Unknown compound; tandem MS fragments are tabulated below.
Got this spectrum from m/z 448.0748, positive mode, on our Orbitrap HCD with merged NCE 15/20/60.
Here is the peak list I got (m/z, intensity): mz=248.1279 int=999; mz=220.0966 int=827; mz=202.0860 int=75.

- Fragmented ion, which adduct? [M+H]+
- State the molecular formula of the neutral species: C21H22BrNO5
- Proposed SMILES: CCOC(=O)C1=C(CC)NC2=C(C(=O)CCC2)C1c1cc2c(cc1Br)OCO2
